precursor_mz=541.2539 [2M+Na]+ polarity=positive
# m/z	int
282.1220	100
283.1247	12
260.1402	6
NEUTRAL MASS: 259.1321
FORMULA: C14H17N3O2
FRAGMENTS: 282.1220 C14H17N3NaO2+
INSTRUMENT: Bruker timsTOF Pro 2
COLLISION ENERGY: 40 eV
CCS: 226.6
